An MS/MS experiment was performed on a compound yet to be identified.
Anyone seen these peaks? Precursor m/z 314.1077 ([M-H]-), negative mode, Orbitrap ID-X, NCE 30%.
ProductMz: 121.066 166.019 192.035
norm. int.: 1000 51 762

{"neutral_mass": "315.1154", "formula": "C15H17N5OS", "smiles": "Cc1ccc(OCCSc2nc3ncnc(N)c3[nH]2)cc1C", "name": "8-{[2-(3,4-dimethylphenoxy)ethyl]sulfanyl}-9H-purin-6-ylamine"}
